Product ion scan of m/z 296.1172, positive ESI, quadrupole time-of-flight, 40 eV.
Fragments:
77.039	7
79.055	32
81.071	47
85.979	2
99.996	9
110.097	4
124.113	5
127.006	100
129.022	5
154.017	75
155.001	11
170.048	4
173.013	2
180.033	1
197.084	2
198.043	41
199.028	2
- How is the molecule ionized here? [M+H]+
- Give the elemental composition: C14H18ClN3O2
- Annotated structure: n1c(C)ncc(Cl)c1C(=O)N1CCOC2(CCCC2)C1
